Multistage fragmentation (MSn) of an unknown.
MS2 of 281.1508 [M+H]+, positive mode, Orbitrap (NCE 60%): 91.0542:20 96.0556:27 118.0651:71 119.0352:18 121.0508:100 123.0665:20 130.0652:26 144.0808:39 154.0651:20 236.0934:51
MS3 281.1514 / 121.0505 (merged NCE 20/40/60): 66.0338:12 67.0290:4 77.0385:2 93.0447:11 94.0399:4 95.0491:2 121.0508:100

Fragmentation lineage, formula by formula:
C15H17N6+, minus C10H12N2 gives C5H5N4+
formula: C15H16N6
smiles: NCCC1CN(c2ncnc3[nH]ncc23)c2ccccc21
